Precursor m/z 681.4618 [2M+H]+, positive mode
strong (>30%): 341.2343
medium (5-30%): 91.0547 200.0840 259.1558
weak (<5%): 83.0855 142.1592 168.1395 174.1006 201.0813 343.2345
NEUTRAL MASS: 340.2263
FORMULA: C20H28N4O
FRAGMENTS: 341.2343 C20H29N4O+; 259.1558 C14H19N4O+; 142.1592 C9H20N+; 91.0547 C7H7+; 83.0855 C6H11+
DIAGNOSTIC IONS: 91.0547 = benzyl/tropylium
SMILES: CCCN(C(=O)Nc1cnn(Cc2ccccc2)c1)C1CCCCC1
INSTRUMENT: Bruker timsTOF Pro 2
COLLISION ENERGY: stepped 20/40/60 eV
CCS: 276.3
